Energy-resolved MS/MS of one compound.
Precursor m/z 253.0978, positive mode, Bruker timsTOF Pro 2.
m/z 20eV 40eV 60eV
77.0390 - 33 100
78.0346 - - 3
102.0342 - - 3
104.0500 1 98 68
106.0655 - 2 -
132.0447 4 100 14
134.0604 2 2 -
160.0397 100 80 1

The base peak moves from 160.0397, C9H6NO2+, at the lowest energy to 77.0390, C6H5+, at the highest.
adduct	[M+H]+
formula	C15H12N2O2
smiles	Nc1c(C(=O)Nc2ccccc2)oc2ccccc12
